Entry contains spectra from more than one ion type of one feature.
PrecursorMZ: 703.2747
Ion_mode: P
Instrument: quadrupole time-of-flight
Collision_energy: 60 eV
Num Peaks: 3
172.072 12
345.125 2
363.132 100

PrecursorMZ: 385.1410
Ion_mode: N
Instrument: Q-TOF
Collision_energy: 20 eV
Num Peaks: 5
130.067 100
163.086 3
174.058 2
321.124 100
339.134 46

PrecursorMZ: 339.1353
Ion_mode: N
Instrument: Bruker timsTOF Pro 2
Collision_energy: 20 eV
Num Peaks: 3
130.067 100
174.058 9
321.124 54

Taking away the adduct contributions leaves 340.1427 from 703.2747 as [2M+Na]+, 340.1428 from 385.1410 as [M+HCOO]-, 340.1426 from 339.1353 as [M-H]-.
Formula: C19H20N2O4. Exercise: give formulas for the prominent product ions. from the [M-H]- precursor, 321.124 C19H17N2O3-; 174.058 C10H8NO2-; 130.067 C9H8N-. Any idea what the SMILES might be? O=C(NCCc1ccc2c(c1)OCO2)NC1c2ccccc2CC1O.
